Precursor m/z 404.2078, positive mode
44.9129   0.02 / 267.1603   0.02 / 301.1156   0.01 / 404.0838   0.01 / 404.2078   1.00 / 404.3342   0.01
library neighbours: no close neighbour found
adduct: [M+H]+
candidate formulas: C23H25N5O2 (-0.7 ppm), C13H31F2N7OS2 (+1.4 ppm), C18H25F4N5O (+2.5 ppm), C20H31F2NO3S (+3.1 ppm), C12H27F2N7O6 (+3.6 ppm); 39 CHNOPSFCl formulas within 5 ppm
formula: C23H25N5O2
smiles: Cc1noc(C)c1CC(=O)N1CC2CN(c3ccc(-c4ccccc4)nn3)CC2C1
instrument: Orbitrap ID-X
collision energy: 20% (normalized)
